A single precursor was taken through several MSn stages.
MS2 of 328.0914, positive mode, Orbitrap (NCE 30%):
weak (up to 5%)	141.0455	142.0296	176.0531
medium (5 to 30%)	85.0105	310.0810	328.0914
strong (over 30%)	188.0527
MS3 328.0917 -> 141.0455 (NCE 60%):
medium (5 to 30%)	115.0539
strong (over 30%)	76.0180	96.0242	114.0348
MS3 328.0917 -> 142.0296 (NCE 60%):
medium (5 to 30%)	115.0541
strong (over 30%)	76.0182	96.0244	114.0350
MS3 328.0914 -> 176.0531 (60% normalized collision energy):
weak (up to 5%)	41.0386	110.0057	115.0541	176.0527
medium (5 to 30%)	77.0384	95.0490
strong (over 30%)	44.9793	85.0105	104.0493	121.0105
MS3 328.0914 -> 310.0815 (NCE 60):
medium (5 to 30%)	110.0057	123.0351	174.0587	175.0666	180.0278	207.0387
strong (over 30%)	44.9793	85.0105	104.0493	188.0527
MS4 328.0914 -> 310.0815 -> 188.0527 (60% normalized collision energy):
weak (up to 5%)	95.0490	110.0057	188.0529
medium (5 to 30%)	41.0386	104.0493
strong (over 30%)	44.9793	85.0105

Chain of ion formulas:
C17H15FN3OS+ -(C11H9NS)-> C6H6FN2O+
C17H15FN3OS+ -(C7H5FN2O)-> C10H10NS+
C17H15FN3OS+ -(H2O)-> C17H13FN3S+ -(C6H3FN2)-> C11H10NS+
ADDUCT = [M+H]+
FORMULA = C17H14FN3OS
SMILES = O=C(NCCc1csc(-c2ccccc2)n1)c1ccc(F)cn1
